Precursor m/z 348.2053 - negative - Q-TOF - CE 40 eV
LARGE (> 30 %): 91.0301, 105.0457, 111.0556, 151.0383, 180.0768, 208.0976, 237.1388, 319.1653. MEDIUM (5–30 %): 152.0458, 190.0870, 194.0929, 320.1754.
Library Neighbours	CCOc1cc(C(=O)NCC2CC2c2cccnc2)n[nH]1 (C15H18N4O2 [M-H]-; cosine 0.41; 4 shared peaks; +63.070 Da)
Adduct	[M-H]-
Formula	C17H27N5O3
Fragments	320.1754 C15H22N5O3-, 319.1653 C15H21N5O3-, 190.0870 C11H12NO2-, 111.0556 C5H7N2O-, 105.0457 C6H5N2-, 91.0301 C5H3N2-
Smiles	C1C(C)N(C(=O)c2cc(OCC)[nH]n2)CCN1C(=O)C1CCCN1C
